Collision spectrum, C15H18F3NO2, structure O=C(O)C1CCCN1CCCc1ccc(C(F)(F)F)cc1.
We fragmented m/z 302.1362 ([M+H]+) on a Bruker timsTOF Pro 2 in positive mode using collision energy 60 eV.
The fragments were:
<moz>159.0423 109.0454 84.0812 139.0364 119.0299</moz>
<abundance>1.000 0.371 0.054 0.053 0.048</abundance>
CCS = 162.7
